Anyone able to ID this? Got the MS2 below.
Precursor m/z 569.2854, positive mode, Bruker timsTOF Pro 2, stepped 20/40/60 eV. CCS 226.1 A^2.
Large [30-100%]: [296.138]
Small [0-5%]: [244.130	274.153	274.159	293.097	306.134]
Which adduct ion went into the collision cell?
[2M+Na]+
What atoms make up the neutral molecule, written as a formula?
C15H19N3O2
Proposed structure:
CC1CN(C(=O)Cc2cnn3ccccc23)CCCO1
Identity:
1-(2-methyl-1,4-oxazepan-4-yl)-2-{pyrazolo[1,5-a]pyridin-3-yl}ethan-1-one
